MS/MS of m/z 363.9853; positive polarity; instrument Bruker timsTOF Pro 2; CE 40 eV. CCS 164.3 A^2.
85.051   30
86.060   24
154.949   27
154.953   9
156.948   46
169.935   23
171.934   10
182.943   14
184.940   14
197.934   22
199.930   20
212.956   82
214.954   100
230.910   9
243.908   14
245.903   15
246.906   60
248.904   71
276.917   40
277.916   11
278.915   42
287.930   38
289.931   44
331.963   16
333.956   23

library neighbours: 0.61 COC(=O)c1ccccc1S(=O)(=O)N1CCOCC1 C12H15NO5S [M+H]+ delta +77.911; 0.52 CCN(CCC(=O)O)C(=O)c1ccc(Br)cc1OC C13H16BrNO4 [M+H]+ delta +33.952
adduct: [M+H]+
formula: C12H14BrNO5S
precursor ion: C12H15BrNO5S+
neutral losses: C4H9NO (morpholine) to 276.917
name: methyl 5-bromo-2-(morpholine-4-sulfonyl)benzoate
smiles: COC(=O)c1cc(Br)ccc1S(=O)(=O)N1CCOCC1
